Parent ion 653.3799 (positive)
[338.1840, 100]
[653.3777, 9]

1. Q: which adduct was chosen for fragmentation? [2M+Na]+
2. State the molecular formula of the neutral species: C18H25N3O2
3. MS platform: Bruker timsTOF Pro 2
4. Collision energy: 20 eV
5. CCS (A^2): 263.7
